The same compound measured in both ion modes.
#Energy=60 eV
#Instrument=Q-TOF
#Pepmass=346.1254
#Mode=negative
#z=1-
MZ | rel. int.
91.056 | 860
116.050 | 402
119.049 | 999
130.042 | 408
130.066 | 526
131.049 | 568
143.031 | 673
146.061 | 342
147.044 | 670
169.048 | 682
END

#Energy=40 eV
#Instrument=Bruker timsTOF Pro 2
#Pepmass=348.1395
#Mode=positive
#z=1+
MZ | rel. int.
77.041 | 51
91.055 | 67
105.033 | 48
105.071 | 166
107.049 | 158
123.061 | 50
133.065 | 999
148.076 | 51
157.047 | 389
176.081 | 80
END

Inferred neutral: 347.1327 from 346.1254 as [M-H]-, 347.1322 from 348.1395 as [M+H]+
FORMULA: C19H19F2NO3
FRAGMENTS: from the [M-H]- precursor, 169.048 C9H7F2O-, 147.044 C9H7O2-, 143.031 C7H5F2O-, 119.049 C8H7O-, 91.056 C7H7-
SMILES: O=C(CCc1ccc(OC(F)F)cc1)NC1c2ccccc2CC1O
